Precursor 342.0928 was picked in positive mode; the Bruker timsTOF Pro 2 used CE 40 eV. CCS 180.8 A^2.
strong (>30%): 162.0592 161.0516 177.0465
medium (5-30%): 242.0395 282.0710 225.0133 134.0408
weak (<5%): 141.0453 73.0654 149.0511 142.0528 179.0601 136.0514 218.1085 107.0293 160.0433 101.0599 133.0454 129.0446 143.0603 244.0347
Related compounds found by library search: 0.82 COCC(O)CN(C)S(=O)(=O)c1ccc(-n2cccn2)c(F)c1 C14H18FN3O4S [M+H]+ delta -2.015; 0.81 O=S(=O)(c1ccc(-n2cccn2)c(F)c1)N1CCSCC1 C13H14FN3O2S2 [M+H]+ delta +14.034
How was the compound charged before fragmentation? [M+H]+
Empirical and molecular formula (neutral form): C14H16FN3O4S
SMILES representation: COC(=O)C(C)(C)NS(=O)(=O)c1ccc(-n2cccn2)c(F)c1
